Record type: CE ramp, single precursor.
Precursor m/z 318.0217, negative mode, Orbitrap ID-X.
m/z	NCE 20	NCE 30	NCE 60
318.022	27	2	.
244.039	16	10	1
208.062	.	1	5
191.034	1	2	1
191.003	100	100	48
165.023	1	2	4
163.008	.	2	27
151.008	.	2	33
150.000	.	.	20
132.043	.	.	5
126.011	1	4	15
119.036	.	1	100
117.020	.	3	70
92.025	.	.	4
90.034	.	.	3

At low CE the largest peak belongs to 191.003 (C7H3N4OS-); by high CE, 119.036 (C5H3N4-) is largest.
1. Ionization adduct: [M-H]-
2. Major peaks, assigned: 191.003 C7H3N4OS-, 150.000 C5H2N4S-, 126.011 C6H5ClN-, 119.036 C5H3N4-, 117.020 C5HN4-
3. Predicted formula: C13H10ClN5OS
4. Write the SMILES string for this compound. O=C(CSc1ncnc2nc[nH]c12)Nc1ccccc1Cl
